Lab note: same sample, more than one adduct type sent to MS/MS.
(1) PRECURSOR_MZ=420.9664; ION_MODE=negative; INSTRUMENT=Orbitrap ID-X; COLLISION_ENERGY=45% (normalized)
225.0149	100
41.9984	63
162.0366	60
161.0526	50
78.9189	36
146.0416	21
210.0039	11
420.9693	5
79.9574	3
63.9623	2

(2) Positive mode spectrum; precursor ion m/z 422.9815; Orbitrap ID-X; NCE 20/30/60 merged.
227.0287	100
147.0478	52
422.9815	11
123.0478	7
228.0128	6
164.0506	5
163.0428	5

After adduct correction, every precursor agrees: 421.9737 from 420.9664 as [M-H]-, 421.9742 from 422.9815 as [M+H]+.
{"formula": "C17H12BrFN2O3S", "fragments": "from the [M+H]+ precursor, 227.0287 C9H8FN2O2S+", "smiles": "O=C(Cc1ccc(Br)cc1)NS(=O)(=O)c1ccc(F)c2ncccc12"}
